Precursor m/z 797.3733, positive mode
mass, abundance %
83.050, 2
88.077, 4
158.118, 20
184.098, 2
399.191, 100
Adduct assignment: [2M+H]+. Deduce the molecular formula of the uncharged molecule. C20H25F3N2O3. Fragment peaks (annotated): 158.118 C8H16NO2+; 88.077 C4H10NO+. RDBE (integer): 8. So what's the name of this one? 7-methyl-N-[(1r,3r)-3-[3-(trifluoromethyl)phenyl]cyclobutyl]-2,6-dioxa-9-azaspiro[4.5]decane-9-carboxamide. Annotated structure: CC1CN(C(=O)NC2CC(c3cccc(C(F)(F)F)c3)C2)CC2(CCOC2)O1. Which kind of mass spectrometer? Bruker timsTOF Pro 2. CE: stepped 20/40/60 eV. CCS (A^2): 272.5.
